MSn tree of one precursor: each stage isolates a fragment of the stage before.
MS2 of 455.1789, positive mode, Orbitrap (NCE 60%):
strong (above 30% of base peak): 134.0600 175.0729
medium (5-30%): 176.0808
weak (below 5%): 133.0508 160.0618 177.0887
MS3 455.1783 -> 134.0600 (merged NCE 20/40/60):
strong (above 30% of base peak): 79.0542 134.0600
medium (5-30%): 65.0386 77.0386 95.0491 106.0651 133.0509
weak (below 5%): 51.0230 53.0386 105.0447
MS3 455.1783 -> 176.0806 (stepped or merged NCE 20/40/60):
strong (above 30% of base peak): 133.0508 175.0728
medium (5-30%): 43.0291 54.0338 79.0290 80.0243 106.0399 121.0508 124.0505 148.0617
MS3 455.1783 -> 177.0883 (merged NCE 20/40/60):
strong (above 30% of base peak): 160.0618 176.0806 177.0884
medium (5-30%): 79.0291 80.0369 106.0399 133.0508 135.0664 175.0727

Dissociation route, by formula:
C20H23N8O5+ -(C12H15N7O4)-> C8H8NO+
C20H23N8O5+ -(C13H15N2O5)-> C7H8N6+
C20H23N8O5+ -(C13H14N2O5)-> C7H9N6+
{"adduct": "[M+H]+", "formula": "C20H22N8O5", "smiles": "CN(Cc1cnc2nc(N)nc(N)c2n1)c1ccc(C(=O)NC(CCC(=O)O)C(=O)O)cc1", "name": "methotrexate"}
